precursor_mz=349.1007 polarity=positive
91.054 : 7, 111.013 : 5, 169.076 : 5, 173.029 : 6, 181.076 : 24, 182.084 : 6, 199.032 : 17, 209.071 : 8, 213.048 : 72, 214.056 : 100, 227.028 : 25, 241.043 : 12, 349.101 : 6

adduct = [M+H]+
formula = C20H16N2O2S
precursor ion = C20H17N2O2S+
fragments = 241.043 C13H9N2OS+; 227.028 C12H7N2OS+; 214.056 C12H10N2S+; 213.048 C12H9N2S+; 199.032 C11H7N2S+
smiles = Cc1ccc(OC(=O)c2cc3c(C)nn(-c4ccccc4)c3s2)cc1
instrument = Orbitrap ID-X
collision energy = 45% (normalized)
